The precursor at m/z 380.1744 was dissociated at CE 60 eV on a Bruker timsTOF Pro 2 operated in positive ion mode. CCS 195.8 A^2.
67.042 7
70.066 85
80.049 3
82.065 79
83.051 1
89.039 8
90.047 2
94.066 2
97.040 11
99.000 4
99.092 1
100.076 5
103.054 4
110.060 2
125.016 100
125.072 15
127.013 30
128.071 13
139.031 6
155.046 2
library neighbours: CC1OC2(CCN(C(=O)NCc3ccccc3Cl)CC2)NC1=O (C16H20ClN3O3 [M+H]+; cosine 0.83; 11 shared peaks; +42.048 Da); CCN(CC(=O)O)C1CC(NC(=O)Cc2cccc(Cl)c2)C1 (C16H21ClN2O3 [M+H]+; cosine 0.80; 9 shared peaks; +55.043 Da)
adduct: [M+H]+
neutral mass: 379.1663
formula: C19H26ClN3O3
precursor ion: C19H27ClN3O3+
fragments: 125.016 C7H6Cl+, 82.065 C5H8N+, 70.066 C4H8N+
smiles: c1cc(C(CNC(=O)N2CCC3(CC2)NC(=O)CO3)C(C)C)ccc1Cl
